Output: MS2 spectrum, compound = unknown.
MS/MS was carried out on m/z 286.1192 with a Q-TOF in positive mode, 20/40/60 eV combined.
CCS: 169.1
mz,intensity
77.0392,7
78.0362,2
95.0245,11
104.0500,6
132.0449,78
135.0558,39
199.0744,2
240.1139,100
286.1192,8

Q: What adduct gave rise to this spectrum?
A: [M+H]+
Q: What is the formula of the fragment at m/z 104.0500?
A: C7H6N+
Q: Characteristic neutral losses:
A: CH2O2 (formic acid (or H2O + CO)) to 240.1139
Q: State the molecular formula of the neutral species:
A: C15H15N3O3
Q: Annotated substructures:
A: carboxylic acid; amide; benzene ring; pyrazole
Q: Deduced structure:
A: O=C(O)Cc1cccc(NC(=O)c2cnn(C3CC3)c2)c1
